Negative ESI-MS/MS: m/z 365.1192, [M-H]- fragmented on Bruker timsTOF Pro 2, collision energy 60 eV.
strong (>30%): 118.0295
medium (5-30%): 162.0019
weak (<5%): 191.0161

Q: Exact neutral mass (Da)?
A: 366.1263
Q: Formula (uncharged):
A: C18H18N6OS
Q: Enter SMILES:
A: COc1ccc(-c2nnc(SCc3cn4c(C)cc(C)nc4n3)[nH]2)cc1
Q: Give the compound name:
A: 3-[({5,7-dimethylimidazo[1,2-a]pyrimidin-2-yl}methyl)sulfanyl]-5-(4-methoxyphenyl)-4H-1,2,4-triazole
